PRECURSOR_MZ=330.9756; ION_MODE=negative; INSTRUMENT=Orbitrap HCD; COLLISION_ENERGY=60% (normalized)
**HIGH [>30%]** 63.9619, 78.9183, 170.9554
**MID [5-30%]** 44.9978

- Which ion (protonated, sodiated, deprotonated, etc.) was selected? [M-H]-
- Provide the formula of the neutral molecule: C11H13BrN2O3S
- Identify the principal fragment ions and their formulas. 78.9183 Br-; 63.9619 O2S-
- Diagnostic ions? 78.9183 = bromide
- Annotated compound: N-(5-bromopyridin-2-yl)-2-(1,1-dioxo-1lambda6-thiolan-3-yl)acetamide
- Enter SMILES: O=C(CC1CCS(=O)(=O)C1)Nc1ccc(Br)cn1
